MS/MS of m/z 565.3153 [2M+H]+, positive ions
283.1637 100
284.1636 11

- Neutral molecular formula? C15H20F2N2O
- Which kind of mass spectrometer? Bruker timsTOF Pro 2
- Which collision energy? 20 eV
- Collision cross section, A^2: 231.2
